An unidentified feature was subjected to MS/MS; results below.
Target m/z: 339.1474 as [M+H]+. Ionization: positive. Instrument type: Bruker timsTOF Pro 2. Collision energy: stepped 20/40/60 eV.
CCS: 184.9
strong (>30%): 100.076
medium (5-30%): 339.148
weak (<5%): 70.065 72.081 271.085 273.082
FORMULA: C17H23ClN2O3
SMILES: O=C(CN1CCOCC1)Nc1cc(Cl)ccc1OCC1CCC1
